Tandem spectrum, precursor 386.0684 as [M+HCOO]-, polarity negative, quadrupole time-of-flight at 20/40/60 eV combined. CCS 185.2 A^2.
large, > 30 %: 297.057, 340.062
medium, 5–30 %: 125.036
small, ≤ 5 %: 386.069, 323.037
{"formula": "C15H17Cl2N3O2", "smiles": "CC1c2cc(Cl)c(Cl)cc2CCN1C(=O)C1(NC(N)=O)CC1"}
